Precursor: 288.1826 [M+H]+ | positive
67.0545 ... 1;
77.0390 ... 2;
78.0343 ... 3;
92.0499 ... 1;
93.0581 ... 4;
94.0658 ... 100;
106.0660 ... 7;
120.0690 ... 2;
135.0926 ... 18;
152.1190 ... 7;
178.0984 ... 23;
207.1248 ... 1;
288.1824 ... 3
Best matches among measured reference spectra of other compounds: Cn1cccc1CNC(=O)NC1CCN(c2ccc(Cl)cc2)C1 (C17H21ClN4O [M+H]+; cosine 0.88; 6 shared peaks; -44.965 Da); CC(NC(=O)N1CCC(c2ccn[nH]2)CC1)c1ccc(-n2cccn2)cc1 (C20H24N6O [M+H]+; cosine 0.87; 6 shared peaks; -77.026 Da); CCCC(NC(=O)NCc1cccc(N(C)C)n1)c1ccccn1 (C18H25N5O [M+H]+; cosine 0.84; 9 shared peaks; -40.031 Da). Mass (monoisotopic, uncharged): 287.1746. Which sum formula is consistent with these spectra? C15H21N5O. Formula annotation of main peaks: 178.0984 C9H12N3O+; 152.1190 C8H14N3+; 135.0926 C8H11N2+; 106.0660 C7H8N+; 94.0658 C6H8N+. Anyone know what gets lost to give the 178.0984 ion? C6H10N2. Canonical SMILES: CN(C)c1cccc(CNC(=O)NCc2ccn(C)c2)n1. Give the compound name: 1-{[6-(dimethylamino)pyridin-2-yl]methyl}-3-[(1-methyl-1H-pyrrol-3-yl)methyl]urea. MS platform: Bruker timsTOF Pro 2. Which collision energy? 20/40/60 eV combined. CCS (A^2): 169.3.
